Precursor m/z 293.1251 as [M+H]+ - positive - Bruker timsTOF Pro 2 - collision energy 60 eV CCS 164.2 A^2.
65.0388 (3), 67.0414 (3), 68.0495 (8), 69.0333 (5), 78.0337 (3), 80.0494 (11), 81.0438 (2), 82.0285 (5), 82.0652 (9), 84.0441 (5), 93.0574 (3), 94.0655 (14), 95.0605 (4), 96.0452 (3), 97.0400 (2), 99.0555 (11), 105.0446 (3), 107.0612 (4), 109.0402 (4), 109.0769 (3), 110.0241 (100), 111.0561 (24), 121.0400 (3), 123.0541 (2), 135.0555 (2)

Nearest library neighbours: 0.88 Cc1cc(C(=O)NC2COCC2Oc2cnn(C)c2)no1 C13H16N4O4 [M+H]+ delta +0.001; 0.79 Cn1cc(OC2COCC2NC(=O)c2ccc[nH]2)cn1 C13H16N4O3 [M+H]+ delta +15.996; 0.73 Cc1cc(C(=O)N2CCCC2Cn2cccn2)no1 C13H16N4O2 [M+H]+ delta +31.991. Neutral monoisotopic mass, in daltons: 292.1172. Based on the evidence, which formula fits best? C13H16N4O4. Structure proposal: Cc1conc1C(=O)NC1COCC1Oc1cnn(C)c1.
